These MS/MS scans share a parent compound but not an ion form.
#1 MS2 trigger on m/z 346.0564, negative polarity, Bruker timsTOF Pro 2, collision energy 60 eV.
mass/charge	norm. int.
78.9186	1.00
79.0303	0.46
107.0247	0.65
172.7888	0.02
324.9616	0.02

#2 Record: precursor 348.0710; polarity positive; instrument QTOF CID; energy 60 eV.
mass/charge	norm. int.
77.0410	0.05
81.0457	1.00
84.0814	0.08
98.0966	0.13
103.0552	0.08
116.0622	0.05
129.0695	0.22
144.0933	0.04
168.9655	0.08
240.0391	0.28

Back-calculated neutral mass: 347.0637 from 346.0564 as [M-H]-, 347.0637 from 348.0710 as [M+H]+.
State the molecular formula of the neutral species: C16H18BrN3O
Formula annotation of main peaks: from the [M-H]- precursor, 107.0247 C5H3N2O-; 79.0303 C4H3N2-; 78.9186 Br-
Which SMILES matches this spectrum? O=C(Cc1ccn[nH]1)N1CCC(c2ccc(Br)cc2)CC1
Library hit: 1-[4-(4-bromophenyl)piperidin-1-yl]-2-(1H-pyrazol-5-yl)ethan-1-one
